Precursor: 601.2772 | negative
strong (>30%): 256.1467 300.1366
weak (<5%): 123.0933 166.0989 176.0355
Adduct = [2M-H]-
Formula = C16H19N3O3
Fragments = 300.1366 C16H18N3O3-, 256.1467 C15H18N3O-, 166.0989 C8H12N3O-
Smiles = Cc1ccc(NC(=O)c2cc(C(C)C)nn2C)cc1C(=O)O
Instrument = Bruker timsTOF Pro 2
Collision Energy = stepped 20/40/60 eV
Ccs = 249.2
